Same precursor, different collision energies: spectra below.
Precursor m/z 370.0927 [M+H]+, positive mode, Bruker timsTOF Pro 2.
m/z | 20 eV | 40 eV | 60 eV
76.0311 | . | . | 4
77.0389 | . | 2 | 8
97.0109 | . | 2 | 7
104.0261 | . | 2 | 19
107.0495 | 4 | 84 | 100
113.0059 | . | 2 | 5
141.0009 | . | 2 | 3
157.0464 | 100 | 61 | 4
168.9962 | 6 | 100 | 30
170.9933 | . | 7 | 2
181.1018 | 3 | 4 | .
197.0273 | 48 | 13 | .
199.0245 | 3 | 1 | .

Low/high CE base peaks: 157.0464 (C8H7F2O+) / 107.0495 (C7H7O+).
Major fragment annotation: 157.0464 C8H7F2O+, 107.0495 C7H7O+, 104.0261 C7H4O+
MolecularFormula: C17H17F2NO4S
Canonical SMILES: CCS(=O)(=O)c1ccccc1C(=O)NCc1ccc(OC(F)F)cc1
